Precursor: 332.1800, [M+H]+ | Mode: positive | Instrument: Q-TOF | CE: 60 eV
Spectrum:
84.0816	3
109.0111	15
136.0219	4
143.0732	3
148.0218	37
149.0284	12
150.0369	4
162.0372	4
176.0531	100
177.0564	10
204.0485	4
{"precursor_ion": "C18H26N3OS+", "fragments": "176.0531 C10H10NS+, 150.0369 C8H8NS+, 148.0218 C8H6NS+", "formula": "C18H25N3OS", "groups": "amide; tertiary amine; benzene ring; piperidine; thiazole", "smiles": "CN(C)C1CCN(C(=O)CCCc2nc3ccccc3s2)CC1"}
